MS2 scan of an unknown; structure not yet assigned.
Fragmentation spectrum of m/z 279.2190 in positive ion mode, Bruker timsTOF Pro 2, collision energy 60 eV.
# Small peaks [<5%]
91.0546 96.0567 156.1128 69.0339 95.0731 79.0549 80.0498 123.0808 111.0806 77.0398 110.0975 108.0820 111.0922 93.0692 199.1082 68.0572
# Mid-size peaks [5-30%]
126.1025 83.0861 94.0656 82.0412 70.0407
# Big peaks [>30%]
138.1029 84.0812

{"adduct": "[M+H]+", "formula": "C15H26N4O", "smiles": "CC(C)(C)c1nc(CNC(=O)CC(C)(C)C2CC2)n[nH]1"}
